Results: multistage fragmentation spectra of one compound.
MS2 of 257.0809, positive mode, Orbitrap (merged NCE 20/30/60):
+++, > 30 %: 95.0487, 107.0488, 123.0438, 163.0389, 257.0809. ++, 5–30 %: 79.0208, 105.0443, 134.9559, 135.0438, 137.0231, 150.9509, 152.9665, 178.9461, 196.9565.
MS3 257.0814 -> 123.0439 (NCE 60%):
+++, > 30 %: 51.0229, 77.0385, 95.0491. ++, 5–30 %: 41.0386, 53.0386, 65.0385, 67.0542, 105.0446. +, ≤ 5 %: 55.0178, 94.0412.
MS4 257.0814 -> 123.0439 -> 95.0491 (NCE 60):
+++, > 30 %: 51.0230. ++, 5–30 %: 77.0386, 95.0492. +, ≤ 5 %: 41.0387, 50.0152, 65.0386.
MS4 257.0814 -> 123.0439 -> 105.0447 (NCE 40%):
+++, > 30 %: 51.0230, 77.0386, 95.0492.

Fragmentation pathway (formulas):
C15H13O4+ -(C8H6O2)-> C7H7O2+ -(CO)-> C6H7O+
adduct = [M+H]+
formula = C15H12O4
name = s-dihydrodaidzein
smiles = O=C1c2ccc(O)cc2OCC1c1ccc(O)cc1
reported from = Pericopsis mooniana, Glycyrrhiza uralensis
